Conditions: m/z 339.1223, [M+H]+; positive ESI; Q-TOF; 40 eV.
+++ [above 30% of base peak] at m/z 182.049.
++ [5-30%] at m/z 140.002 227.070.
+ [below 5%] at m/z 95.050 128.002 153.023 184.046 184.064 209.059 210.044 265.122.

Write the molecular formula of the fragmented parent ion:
C15H20ClN4O3+
What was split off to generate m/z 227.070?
C6H8O2
Best-fit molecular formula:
C15H19ClN4O3
Substructures:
carboxylic acid; amide; pyrrolidine; pyrimidine; aryl chloride
Canonical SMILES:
CC(NC(=O)c1nc(N2CCCC2)ncc1Cl)(C(=O)O)C1CC1
